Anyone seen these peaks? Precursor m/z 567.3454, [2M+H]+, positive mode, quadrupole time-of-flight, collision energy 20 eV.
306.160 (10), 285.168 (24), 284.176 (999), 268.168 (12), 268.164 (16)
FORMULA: C17H21N3O
FRAGMENTS: 284.176 C17H22N3O+
